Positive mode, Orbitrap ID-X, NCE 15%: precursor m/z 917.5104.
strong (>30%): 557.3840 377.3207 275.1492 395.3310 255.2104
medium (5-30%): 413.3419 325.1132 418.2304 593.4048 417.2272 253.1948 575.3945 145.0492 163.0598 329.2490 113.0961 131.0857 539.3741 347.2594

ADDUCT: [M+H]+
NEUTRAL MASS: 916.5032
PRECURSOR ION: C46H77O18+
FORMULA: C46H76O18
SMILES: CC(C)=C(C)CC(OC1OC(CO)C(O)C(O)C1O)C(C)C1CCC2C3CC=C4CC(OC5OC(COC6OC(CO)C(O)C(O)C6O)C(O)C(O)C5O)CC(O)C4(C)C3CCC12C
NAME: challenge-130
